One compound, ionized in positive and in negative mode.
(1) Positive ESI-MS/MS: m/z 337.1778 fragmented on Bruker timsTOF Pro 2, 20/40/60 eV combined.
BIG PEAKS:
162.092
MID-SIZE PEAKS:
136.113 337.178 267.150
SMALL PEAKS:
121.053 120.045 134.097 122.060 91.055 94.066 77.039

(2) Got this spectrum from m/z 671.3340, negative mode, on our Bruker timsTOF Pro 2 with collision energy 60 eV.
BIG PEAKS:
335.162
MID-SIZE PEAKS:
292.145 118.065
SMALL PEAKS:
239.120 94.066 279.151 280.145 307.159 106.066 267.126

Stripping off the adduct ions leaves 336.1705 from 337.1778 as [M+H]+; 336.1706 from 671.3340 as [2M-H]-.
Question: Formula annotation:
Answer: C18H20N6O
Question: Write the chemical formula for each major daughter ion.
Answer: from the [2M-H]- precursor, 335.162 C18H19N6O-; 239.120 C15H15N2O-; 118.065 C8H8N-; 94.066 C6H8N-
Question: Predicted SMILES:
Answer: Cc1cc(C(=O)Nc2ccc(Cc3nnn[nH]3)cc2)c(C)n1C1CC1
Question: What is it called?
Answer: 1-cyclopropyl-2,5-dimethyl-N-{4-[(1H-1,2,3,4-tetrazol-5-yl)methyl]phenyl}-1H-pyrrole-3-carboxamide
